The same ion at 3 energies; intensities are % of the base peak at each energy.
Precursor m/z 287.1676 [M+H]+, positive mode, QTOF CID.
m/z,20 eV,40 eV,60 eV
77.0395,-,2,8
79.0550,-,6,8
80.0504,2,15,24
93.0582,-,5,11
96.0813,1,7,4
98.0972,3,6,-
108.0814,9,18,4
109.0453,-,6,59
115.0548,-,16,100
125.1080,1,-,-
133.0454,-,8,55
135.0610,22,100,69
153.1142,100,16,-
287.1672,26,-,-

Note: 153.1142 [C7H13N4+] is the top peak at low CE, replaced by 115.0548 [C9H7+] once the energy is high.
1. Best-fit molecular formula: C16H19FN4
2. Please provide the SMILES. Fc1cccc2c1CCC2n1cc(C2CCCNC2)nn1
